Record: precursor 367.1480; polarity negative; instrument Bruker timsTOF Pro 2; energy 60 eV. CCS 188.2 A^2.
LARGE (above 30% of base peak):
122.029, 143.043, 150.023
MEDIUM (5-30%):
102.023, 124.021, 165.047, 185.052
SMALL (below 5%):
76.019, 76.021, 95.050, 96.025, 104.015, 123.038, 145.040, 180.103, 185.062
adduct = [M-H]-
formula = C18H22F2N2O4
smiles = CC(=O)Nc1cc(NC(=O)CC2(C(=O)O)CCCCCC2)c(F)cc1F
